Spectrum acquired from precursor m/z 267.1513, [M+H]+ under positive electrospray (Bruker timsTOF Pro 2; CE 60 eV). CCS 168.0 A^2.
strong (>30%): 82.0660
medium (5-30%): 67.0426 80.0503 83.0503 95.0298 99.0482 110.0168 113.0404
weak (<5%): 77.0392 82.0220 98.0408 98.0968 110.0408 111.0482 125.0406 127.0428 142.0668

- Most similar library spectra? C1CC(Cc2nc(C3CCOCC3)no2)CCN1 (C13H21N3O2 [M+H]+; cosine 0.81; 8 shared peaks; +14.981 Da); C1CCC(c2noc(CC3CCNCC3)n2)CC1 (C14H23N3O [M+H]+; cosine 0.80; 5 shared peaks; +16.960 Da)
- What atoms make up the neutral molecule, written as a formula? C14H19FN2O2
- Structure, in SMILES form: COc1cc(F)cc(NC(=O)CC2CCNCC2)c1
